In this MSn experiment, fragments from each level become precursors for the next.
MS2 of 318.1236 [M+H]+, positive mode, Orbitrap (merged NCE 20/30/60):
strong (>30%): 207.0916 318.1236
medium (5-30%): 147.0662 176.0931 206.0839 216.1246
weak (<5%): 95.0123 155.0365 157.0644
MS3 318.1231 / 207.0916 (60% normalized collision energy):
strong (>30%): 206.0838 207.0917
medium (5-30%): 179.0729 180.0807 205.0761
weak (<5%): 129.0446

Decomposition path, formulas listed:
C19H16N3O2+, minus C5H5NO2 gives C14H11N2+
{"formula": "C19H15N3O2", "smiles": "O=C(NC(c1ccccc1)c1nc2ccccc2[nH]1)c1ccco1"}
